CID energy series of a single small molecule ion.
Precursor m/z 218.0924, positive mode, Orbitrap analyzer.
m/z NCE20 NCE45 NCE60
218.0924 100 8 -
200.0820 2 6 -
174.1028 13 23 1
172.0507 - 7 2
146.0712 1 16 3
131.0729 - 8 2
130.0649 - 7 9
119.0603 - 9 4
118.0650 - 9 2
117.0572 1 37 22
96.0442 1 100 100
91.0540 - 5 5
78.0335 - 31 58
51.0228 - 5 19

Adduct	[M+H]+
Formula	C11H11N3O2
Smiles	CCc1c(C(=O)O)cnn1-c1ccccn1
